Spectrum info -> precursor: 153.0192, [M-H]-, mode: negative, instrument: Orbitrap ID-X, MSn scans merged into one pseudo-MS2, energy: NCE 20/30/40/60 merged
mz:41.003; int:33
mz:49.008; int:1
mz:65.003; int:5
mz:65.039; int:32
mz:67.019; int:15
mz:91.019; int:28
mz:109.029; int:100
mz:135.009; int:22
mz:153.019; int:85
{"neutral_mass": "154.0266", "candidate_formulas": "C5H8F2OS (+0.5 ppm), C7H6O4 (-0.9 ppm)", "formula": "C7H6O4", "precursor_ion": "C7H5O4-", "np_class": "Shikimates and Phenylpropanoids > Phenolic acids (C6-C1)", "name": "2,6-DIHYDROXYBENZOIC ACID", "smiles": "O=C(O)c1c(O)cccc1O", "reported_from": "Olea europaea"}
